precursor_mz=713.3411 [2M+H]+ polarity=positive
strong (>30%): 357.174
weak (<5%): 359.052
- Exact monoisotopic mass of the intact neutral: 356.1671
- What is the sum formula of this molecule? C19H24N4OS
- Peak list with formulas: 357.174 C19H25N4OS+
- MS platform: Bruker timsTOF Pro 2
- Collision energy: 20 eV
- CCS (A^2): 284.8
